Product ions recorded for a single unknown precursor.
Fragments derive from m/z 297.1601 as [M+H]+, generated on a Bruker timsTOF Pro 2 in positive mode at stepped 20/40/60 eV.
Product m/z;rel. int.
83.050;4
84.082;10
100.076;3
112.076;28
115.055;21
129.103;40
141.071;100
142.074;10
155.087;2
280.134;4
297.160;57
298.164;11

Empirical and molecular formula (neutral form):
C18H20N2O2
Tentative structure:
CC1CN(C(=O)Cc2cccc3ccccc23)CC1C(N)=O
